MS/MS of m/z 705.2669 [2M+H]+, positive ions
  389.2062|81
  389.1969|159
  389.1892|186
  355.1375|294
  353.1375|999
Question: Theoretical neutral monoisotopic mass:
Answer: 352.1302
Question: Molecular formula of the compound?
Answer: C16H21ClN4O3
Question: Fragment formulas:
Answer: 353.1375 C16H22ClN4O3+
Question: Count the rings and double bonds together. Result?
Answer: 8
Question: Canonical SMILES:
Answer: n1cc(C(=O)N2CC3COCCC3(C(N)=O)C2)cc(Cl)c1N(C)C
Question: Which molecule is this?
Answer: (3aR,7aR)-2-[5-chloro-6-(dimethylamino)pyridine-3-carbonyl]-octahydropyrano[3,4-c]pyrrole-7a-carboxamide
Question: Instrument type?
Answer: Bruker timsTOF Pro 2
Question: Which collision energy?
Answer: 40 eV
Question: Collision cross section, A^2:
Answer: 251.6
